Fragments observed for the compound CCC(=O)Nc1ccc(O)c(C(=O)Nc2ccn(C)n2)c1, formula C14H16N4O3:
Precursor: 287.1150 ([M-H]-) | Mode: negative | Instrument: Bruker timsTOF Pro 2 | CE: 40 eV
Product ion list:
81.0335  2 / 106.0301  2 / 107.0381  100 / 122.0369  3 / 134.0249  5 / 134.0614  20 / 162.0556  14 / 164.0718  42 / 190.0510  8 / 230.0807  17 / 243.0526  11 / 287.1148  5.
CCS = 174.0
